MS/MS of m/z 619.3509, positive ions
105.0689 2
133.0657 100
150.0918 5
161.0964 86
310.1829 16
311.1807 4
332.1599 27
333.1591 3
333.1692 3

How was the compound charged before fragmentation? [2M+H]+
What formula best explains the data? C20H23NO2
Which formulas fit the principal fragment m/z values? 310.1829 C20H24NO2+; 161.0964 C11H13O+; 150.0918 C9H12NO+; 133.0657 C9H9O+
Give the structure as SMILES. CCOc1cccc(C2CC2NC(=O)c2ccc(C)c(C)c2)c1
Instrument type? Bruker timsTOF Pro 2
Which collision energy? 40 eV
Collision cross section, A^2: 257.7
